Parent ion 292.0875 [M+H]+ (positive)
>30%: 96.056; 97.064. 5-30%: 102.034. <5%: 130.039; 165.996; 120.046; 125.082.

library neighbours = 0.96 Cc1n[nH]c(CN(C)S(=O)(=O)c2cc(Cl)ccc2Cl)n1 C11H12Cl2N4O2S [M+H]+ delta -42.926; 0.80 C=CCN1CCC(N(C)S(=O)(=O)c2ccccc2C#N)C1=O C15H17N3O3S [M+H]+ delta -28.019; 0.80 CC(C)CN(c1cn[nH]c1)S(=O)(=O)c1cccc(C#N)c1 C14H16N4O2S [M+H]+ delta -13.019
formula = C12H13N5O2S
smiles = C(#N)c1cccc(S(=O)(=O)N(C)Cc2nc(C)n[nH]2)c1
name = 3-cyano-N-methyl-N-[(3-methyl-1H-1,2,4-triazol-5-yl)methyl]benzene-1-sulfonamide
instrument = Bruker timsTOF Pro 2
collision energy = 40 eV
